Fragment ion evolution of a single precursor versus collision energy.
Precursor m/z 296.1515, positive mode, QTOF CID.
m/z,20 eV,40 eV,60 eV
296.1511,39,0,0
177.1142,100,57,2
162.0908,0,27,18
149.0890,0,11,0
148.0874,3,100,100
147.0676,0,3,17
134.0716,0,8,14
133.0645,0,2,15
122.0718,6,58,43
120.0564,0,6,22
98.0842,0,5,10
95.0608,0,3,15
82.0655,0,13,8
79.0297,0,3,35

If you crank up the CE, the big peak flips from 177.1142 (C9H13N4+) to 148.0874 (C8H10N3+).
Adduct	[M+H]+
Fragments	177.1142 C9H13N4+; 148.0874 C8H10N3+; 147.0676 C7H7N4+; 134.0716 C7H8N3+; 122.0718 C6H8N3+; 120.0564 C6H6N3+; 95.0608 C5H7N2+; 82.0655 C5H8N+
Formula	C16H17N5O
Smiles	c1ccc2oc(CN3CCN(c4cnccn4)CC3)nc2c1
